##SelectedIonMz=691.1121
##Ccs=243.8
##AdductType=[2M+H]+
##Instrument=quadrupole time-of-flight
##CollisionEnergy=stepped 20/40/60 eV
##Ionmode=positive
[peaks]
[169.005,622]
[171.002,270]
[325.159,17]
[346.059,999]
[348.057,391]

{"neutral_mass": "345.0516", "formula": "C16H12ClN3O4", "fragments": "346.059 C16H13ClN3O4+, 169.005 C8H6ClO2+", "rdbe": "12", "smiles": "COc1ccc(Cl)cc1C(=O)Nc1cccc(-c2noc(=O)[nH]2)c1"}
